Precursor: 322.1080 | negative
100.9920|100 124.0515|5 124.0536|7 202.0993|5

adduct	[M-H]-
formula	C14H18ClN5O2
precursor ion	C14H17ClN5O2-
fragments	202.0993 C11H12N3O-, 124.0515 C5H6N3O-, 100.9920 C3H2ClN2-
smiles	Cc1cc(O)nc(NC2CC(Cn3cc(Cl)cn3)CC2O)n1
instrument	Bruker timsTOF Pro 2
collision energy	40 eV
ccs	179.6
